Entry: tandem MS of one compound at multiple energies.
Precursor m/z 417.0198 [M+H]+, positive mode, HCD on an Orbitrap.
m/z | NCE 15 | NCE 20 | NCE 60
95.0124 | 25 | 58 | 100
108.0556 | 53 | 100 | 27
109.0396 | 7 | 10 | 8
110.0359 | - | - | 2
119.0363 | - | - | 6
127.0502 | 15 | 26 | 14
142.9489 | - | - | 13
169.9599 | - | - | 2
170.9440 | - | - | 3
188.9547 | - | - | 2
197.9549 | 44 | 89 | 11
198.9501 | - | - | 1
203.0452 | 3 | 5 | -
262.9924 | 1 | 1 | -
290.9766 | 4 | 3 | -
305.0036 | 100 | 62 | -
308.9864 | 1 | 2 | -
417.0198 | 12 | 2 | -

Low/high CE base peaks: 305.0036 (C12H10BrN4O+) / 95.0124 (C5H3O2+).
formula: C17H13BrN4O4
smiles: Cc1cc(C(=O)NN=Cc2cc(Br)ccc2OC(=O)c2ccco2)n[nH]1
